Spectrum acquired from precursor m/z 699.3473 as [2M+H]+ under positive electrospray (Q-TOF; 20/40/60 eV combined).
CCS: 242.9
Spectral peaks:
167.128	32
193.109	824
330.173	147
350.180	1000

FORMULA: C17H21F2N5O
FRAGMENTS: 330.173 C17H21FN5O+; 167.128 C8H15N4+
RDBE: 9
SMILES: Cn1cnnc1C1CCN(C(=O)NCc2ccc(C(F)F)cc2)CC1
NAME: N-{[4-(difluoromethyl)phenyl]methyl}-4-(4-methyl-4H-1,2,4-triazol-3-yl)piperidine-1-carboxamide
